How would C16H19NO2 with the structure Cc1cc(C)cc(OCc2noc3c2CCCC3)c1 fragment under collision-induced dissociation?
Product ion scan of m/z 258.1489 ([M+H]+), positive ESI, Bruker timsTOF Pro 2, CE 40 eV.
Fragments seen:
abundant:
136.0775 [C8H10NO+] 135.0811 [C9H11O+] 91.0546 [C7H7+] 81.0705 [C6H9+] 79.0548 [C6H7+] 77.0388 [C6H5+]
less abundant:
121.0655 [C8H9O+] 108.0811 [C7H10N+] 107.0858 [C8H11+] 105.0703 [C8H9+] 93.0575 [C6H7N+] 80.0497 [C5H6N+]
